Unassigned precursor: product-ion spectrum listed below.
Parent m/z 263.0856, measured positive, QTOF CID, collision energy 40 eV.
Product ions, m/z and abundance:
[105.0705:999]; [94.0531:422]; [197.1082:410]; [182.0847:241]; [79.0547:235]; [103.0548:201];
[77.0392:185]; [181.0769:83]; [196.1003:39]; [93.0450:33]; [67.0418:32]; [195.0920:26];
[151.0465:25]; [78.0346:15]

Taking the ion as [M+H]+, the neutral mass is 263.0856 - 1.0073 = 262.0783 Da.
32 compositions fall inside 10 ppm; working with C13H14N2O2S (+2.8 ppm; RDBE 8).
Interpretation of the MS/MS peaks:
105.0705 C8H9+, loss of C5H6N2O2S
103.0548 C8H7+, loss of C5H8N2O2S
94.0531 C5H6N2+, loss of C8H9O2S
93.0450 C5H5N2+, loss of C8H10O2S
77.0392 C6H5+, loss of C7H10N2O2S; phenyl
Annotated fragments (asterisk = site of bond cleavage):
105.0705 *c1ccc(C)c(C)c1
103.0548 *c1ccc(C)c(C)c1
94.0531 *Nc1ccccn1
93.0450 *Nc1ccccn1
The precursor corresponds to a C13H14N2O2S species with structure Cc1ccc(S(=O)(=O)Nc2ccccn2)cc1C.
